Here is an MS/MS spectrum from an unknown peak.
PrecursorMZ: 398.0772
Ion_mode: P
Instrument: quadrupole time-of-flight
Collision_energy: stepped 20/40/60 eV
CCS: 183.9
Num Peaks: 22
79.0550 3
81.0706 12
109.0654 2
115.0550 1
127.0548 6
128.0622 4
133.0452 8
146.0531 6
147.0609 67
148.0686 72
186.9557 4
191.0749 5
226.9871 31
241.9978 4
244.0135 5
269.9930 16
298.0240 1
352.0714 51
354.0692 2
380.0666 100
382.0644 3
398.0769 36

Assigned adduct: [M+H]+. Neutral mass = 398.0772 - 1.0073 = 397.0699 Da.
Allowing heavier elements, C18H21BrFNO3 fits at +2.6 ppm (RDBE 8).
The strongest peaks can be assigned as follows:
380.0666 C18H20BrFNO2+, loss of water (H2O)
352.0714 C17H20BrFNO+, loss of formic acid (or H2O + CO) (CH2O2)
226.9871 C10H9BrF+, loss of C8H13NO3
148.0686 C10H9F+, loss of C8H13BrNO3
147.0609 C10H8F+, loss of C8H14BrNO3
Annotated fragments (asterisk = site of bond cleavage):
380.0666 *C(=O)C1CCC(C(=O)N2CCCC2c2cc(F)cc(Br)c2)CC1
352.0714 *C1CCC(C(=O)N2CCCC2c2cc(F)cc(Br)c2)CC1
226.9871 *CCCC(*)c1cc(F)cc(Br)c1
Final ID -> O=C(O)C1CCC(C(=O)N2CCCC2c2cc(F)cc(Br)c2)CC1 | C18H21BrFNO3
